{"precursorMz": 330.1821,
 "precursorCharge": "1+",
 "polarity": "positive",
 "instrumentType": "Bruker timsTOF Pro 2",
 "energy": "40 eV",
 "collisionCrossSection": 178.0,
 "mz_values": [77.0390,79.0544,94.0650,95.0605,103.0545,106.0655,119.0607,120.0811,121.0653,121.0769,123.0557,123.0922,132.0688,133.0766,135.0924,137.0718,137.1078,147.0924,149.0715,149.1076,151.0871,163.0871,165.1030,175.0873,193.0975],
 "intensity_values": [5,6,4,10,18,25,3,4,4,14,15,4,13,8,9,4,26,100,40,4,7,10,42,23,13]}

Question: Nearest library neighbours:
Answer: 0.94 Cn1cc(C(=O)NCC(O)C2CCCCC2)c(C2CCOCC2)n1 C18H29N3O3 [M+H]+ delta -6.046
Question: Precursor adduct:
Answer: [M+H]+
Question: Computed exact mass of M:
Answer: 329.1739
Question: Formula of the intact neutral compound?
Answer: C18H23N3O3
Question: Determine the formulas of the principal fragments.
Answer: 165.1030 C9H13N2O+; 149.0715 C8H9N2O+; 147.0924 C9H11N2+
Question: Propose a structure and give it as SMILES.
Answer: O=C(NC(CO)c1ccccc1)c1cn(C)nc1C1CCOCC1
